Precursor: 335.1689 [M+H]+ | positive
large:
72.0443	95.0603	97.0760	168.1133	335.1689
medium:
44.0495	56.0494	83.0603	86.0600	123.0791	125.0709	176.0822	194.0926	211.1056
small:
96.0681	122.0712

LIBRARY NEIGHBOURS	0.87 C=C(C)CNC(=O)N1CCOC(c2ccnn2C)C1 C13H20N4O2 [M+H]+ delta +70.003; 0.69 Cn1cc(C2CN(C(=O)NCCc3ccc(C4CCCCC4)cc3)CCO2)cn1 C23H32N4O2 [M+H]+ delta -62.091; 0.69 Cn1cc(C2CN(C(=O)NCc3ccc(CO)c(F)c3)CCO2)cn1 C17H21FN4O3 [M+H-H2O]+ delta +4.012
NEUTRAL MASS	334.1617
FORMULA	C14H21F3N4O2
FRAGMENTS	168.1133 C8H14N3O+, 125.0709 C6H9N2O+, 123.0791 C6H9N3+, 97.0760 C5H9N2+, 95.0603 C5H7N2+, 86.0600 C4H8NO+, 72.0443 C3H6NO+, 44.0495 C2H6N+
SMILES	CC(C)C(NC(=O)N1CCOC(c2ccnn2C)C1)C(F)(F)F
INSTRUMENT	Orbitrap ID-X
COLLISION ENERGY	stepped or merged NCE 20/30/60
